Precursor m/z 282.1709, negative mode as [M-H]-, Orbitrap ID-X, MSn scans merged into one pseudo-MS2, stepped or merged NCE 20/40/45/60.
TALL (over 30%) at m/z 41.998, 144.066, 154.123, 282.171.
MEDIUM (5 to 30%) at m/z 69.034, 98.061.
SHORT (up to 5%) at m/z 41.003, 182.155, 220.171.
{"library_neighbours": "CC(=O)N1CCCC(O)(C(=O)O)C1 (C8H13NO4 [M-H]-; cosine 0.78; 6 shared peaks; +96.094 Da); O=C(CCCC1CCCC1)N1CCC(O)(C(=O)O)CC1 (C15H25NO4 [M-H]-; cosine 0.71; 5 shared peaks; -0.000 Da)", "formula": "C15H25NO4", "rdbe": "4", "smiles": "O=C(CC1CCCCCC1)N1CCC(O)(C(=O)O)CC1"}
